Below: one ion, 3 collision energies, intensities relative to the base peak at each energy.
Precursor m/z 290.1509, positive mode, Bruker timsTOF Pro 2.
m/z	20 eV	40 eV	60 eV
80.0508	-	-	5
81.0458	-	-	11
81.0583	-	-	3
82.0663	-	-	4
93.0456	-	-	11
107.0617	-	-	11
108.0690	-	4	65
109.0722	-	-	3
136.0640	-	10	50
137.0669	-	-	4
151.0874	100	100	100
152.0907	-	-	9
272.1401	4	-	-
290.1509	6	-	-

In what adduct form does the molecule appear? [M+H]+. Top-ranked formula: C15H19N3O3. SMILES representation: C(C)(C)c1cc(C(=O)Nc2cc(OC)ccc2O)nn1C.
